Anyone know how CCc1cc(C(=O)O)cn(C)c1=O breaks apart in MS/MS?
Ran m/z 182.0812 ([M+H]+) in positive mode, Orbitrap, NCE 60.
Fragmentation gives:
over 30%:
94.0648 [C6H8N+] 122.0598 [C7H8NO+] 138.0548 [C7H8NO2+] 139.0626 [C7H9NO2+]
5 to 30%:
65.0383 68.0492 80.0491 [C5H6N+] 92.0492 [C6H6N+] 93.0570 [C6H7N+] 110.0598 [C6H8NO+] 166.0499 [C8H8NO3+] 167.0576 [C8H9NO3+]
